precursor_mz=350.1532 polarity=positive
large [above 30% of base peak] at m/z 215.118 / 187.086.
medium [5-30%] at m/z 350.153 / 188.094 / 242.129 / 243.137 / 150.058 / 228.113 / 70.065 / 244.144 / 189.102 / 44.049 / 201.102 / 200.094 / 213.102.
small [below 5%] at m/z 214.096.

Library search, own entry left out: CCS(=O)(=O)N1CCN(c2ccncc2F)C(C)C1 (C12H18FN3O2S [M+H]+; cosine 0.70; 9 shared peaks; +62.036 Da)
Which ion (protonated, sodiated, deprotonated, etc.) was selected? [M+H]+
Formula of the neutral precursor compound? C17H23N3O3S
Annotate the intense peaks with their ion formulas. 215.118 C13H15N2O+; 188.094 C11H12N2O+; 187.086 C11H11N2O+
Please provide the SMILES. CCCS(=O)(=O)N1CCCn2nc(-c3cccc(OC)c3)cc2C1
Best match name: 2-(3-METHOXYPHENYL)-5-(PROPANE-1-SULFONYL)-4H,5H,6H,7H,8H-PYRAZOLO[1,5-A][1,4]DIAZEPINE
MS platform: Orbitrap ID-X
Collision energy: NCE 45%
